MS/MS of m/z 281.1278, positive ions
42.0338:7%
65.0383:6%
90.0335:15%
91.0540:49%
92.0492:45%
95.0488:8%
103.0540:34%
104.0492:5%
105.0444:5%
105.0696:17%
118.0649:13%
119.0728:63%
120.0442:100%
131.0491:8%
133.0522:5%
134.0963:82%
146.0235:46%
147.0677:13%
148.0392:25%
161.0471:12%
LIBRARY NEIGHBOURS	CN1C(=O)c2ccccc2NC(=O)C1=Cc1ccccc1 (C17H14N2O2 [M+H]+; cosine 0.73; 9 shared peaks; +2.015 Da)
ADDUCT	[M+H]+
FORMULA	C17H16N2O2
FRAGMENTS	134.0963 C9H12N+, 120.0442 C7H6NO+, 119.0728 C8H9N+
CLASS	1,4-benzodiazepines
SMILES	CN1C(=O)c2ccccc2NC(=O)C1Cc1ccccc1
NAME	cyclopeptine
INSTRUMENT	Orbitrap ID-X
COLLISION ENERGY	60% (normalized)
